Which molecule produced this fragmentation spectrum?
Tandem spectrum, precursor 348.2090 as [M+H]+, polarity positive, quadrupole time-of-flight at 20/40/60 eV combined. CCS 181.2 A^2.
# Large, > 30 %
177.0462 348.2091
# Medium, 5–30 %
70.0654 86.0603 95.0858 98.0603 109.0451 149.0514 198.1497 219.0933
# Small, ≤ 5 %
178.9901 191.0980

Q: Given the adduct [M+H]+, what is the neutral mass? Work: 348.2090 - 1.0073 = 347.2017 Da.
Got 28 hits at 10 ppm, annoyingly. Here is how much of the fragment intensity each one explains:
C16H27F2N3O3 -0.9 ppm, 49%
C19H26FN3O2 +2.4 ppm, 97%
C16H30FN3O2S -7.4 ppm, 52%
C14H29N5O3S +7.5 ppm, 78%
m/z 109.0451 is explained by C19H26FN3O2 as C7H6F+; no subformula of C14H29N5O3S matches it.
Fragment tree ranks C19H26FN3O2 first (+2.4 ppm, RDBE 8).
Taking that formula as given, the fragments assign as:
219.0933 C12H12FN2O+, loss of C7H15NO
177.0462 C9H6FN2O+, loss of C10H21NO
149.0514 C8H6FN2+, loss of C11H21NO2
109.0451 C7H6F+, loss of C12H21N3O2; fluorobenzyl
98.0603 C5H8NO+, loss of C14H19FN2O
Here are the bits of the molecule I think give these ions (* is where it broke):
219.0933 *CCCc1nc(-c2ccc(C)c(F)c2)no1
177.0462 *c1nc(-c2ccc(C)c(F)c2)no1
109.0451 *c1ccc(C)c(F)c1
We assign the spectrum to (1-{3-[3-(3-fluoro-4-methylphenyl)-1,2,4-oxadiazol-5-yl]propyl}azepan-4-yl)methanol, formula C19H26FN3O2, SMILES Cc1ccc(-c2noc(CCCN3CCCC(CO)CC3)n2)cc1F.
